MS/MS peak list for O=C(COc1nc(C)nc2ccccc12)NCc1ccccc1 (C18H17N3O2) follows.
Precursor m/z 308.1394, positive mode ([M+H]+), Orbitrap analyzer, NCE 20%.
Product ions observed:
161.071(7) (C9H9N2O+);173.071(4) (C10H9N2O+);201.066(15) (C11H9N2O2+);308.139(100) (C18H18N3O2+)
